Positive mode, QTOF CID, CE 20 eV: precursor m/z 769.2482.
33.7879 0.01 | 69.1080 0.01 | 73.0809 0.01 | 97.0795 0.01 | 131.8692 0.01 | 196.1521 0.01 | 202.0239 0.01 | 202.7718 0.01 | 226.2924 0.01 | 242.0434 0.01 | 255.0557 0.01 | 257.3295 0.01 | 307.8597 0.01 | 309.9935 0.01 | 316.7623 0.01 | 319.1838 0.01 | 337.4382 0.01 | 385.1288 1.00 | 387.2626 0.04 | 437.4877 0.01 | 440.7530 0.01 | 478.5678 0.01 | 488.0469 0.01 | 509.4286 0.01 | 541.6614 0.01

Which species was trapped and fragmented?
[2M+H]+
So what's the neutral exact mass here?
384.1222
What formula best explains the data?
C22H16N4O3
Annotated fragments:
385.1288 C22H17N4O3+
So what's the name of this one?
3-(pyridin-4-yloxy)-N-[4-(pyrimidin-2-yloxy)phenyl]benzamide
Q: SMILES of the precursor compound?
O=C(Nc1ccc(Oc2ncccn2)cc1)c1cccc(Oc2ccncc2)c1
